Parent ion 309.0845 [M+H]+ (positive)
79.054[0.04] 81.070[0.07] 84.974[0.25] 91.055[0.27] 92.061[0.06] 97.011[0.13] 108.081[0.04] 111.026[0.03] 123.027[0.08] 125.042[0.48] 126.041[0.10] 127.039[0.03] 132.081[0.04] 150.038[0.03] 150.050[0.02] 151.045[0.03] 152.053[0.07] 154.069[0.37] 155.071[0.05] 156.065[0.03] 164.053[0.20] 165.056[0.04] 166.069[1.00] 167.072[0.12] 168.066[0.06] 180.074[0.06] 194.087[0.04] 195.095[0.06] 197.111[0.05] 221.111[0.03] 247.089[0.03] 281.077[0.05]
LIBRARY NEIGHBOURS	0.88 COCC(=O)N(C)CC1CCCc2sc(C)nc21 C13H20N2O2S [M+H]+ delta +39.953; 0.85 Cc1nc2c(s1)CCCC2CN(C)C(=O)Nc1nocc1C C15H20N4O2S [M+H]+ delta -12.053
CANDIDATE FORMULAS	C6H13F4N6O2P (-0.5 ppm), C7H13ClF4N6O (-1.1 ppm), C13H16N4OS2 (+2.2 ppm), C8H8F4N8O (+4.9 ppm), C7H12F4N4O5 (+9.2 ppm); 68 CHNOPSFCl formulas within 10 ppm
FORMULA	C13H16N4OS2
SMILES	Cc1nc2c(s1)CCCC2CN(C)C(=O)c1csnn1
NAME	N-methyl-N-[(2-methyl-4,5,6,7-tetrahydro-1,3-benzothiazol-4-yl)methyl]-1,2,3-thiadiazole-4-carboxamide
INSTRUMENT	Bruker timsTOF Pro 2
COLLISION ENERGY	40 eV
CCS	167.7
